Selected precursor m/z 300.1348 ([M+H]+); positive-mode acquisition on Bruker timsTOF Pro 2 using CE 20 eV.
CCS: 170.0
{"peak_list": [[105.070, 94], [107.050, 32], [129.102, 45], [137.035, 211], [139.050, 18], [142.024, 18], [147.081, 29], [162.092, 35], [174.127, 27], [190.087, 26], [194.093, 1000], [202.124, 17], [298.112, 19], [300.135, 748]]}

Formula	C16H17N3O3
Precursor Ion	C16H18N3O3+
Smiles	Cn1nc(C(=O)N2Cc3ccccc3OC(C)C2)ccc1=O
